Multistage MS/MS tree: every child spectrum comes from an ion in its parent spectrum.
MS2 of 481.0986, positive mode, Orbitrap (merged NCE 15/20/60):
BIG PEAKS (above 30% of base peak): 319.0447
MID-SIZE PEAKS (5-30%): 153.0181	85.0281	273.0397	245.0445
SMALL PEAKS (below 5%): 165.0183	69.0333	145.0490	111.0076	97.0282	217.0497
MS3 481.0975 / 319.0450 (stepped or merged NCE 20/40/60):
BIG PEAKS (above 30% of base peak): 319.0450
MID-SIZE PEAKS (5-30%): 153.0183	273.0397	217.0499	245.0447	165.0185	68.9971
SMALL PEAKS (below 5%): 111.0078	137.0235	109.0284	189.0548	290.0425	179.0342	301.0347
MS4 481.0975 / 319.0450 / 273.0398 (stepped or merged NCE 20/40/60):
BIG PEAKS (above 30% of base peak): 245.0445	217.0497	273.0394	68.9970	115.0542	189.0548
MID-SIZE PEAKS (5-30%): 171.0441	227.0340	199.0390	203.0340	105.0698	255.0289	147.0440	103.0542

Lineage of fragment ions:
C21H21O13+, minus C6H10O5 gives C15H11O8+, minus CH2O2 gives C14H9O6+
Adduct: [M+H]+
Formula: C21H20O13
Np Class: Shikimates and Phenylpropanoids / Flavonoids / Flavonols
Name: myricetin-3-O-hexoside
Smiles: O=c1c(OC2OC(CO)C(O)C(O)C2O)c(-c2cc(O)c(O)c(O)c2)oc2cc(O)cc(O)c12
Reported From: Betula pubescens, Betula pendula and 59 more
